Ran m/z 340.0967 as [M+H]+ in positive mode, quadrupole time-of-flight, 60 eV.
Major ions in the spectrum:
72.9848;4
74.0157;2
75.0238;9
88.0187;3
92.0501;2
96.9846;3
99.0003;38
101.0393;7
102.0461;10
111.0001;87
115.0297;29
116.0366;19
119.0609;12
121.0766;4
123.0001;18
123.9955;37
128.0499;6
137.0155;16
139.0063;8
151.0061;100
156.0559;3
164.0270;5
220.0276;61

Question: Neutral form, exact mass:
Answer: 339.0887
Question: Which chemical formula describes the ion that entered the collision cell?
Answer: C17H15ClN5O+
Question: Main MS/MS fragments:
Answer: 220.0276 C10H7ClN3O+; 156.0559 C9H6N3+; 121.0766 C7H9N2+; 119.0609 C7H7N2+; 116.0366 C7H4N2+; 115.0297 C7H3N2+; 111.0001 C6H4Cl+; 75.0238 C6H3+
Question: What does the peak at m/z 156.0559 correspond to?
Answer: C9H6N3+
Question: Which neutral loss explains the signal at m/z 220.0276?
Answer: C7H8N2
Question: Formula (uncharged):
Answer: C17H14ClN5O
Question: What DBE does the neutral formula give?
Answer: 13
Question: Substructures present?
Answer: amide, benzene ring, pyridine, aryl chloride
Question: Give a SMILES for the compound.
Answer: Cc1nn(-c2cccc(Cl)c2)nc1C(=O)N1CCc2cnccc21
